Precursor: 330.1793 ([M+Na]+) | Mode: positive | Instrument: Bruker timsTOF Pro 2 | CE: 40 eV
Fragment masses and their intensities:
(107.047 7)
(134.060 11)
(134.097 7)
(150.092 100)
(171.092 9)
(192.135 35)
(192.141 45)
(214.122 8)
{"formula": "C16H25N3O3", "fragments": "171.092 C11H11N2+, 150.092 C9H12NO+, 134.060 C8H8NO+", "rdbe": "6", "groups": "amide, imide, aniline nitrogen, urea, benzene ring", "smiles": "CCCOc1cc(C)ccc1NC(C)C(=O)NC(=O)NCC", "name": "3-ethyl-1-{2-[(4-methyl-2-propoxyphenyl)amino]propanoyl}urea"}
